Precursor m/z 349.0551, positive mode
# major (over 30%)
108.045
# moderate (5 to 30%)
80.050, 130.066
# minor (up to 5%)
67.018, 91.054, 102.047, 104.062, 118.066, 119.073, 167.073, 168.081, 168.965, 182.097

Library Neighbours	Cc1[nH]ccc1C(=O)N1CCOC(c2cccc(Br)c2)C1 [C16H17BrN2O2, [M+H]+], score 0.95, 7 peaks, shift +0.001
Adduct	[M+H]+
Formula	C16H17BrN2O2
Smiles	c1(C(=O)N2CCOC(c3ccccc3Br)C2)cc[nH]c1C
Instrument	Bruker timsTOF Pro 2
Collision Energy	60 eV
Ccs	169.9
